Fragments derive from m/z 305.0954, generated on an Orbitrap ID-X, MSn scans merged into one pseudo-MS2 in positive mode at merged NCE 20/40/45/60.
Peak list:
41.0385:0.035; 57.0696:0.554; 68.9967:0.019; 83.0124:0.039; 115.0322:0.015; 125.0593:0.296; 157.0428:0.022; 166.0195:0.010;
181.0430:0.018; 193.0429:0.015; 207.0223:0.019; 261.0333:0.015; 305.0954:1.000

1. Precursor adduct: [M+H]+
2. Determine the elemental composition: C15H16N2O3S
3. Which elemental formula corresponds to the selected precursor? C15H17N2O3S+
4. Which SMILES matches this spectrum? CCCCc1c(O)nc2sc3cc(OC)ccc3n2c1=O
